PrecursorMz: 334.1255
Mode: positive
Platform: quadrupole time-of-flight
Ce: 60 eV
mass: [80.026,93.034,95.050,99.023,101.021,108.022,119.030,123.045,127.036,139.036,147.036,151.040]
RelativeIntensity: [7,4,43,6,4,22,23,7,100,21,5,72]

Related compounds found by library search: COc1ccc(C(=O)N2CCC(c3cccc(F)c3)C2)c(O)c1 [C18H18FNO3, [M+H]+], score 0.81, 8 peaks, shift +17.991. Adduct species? [M+H]+. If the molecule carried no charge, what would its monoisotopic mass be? 333.1176. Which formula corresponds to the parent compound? C18H17F2NO3. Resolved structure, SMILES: COc1ccc(C(=O)NCC2(c3ccc(F)cc3F)CC2)c(O)c1.
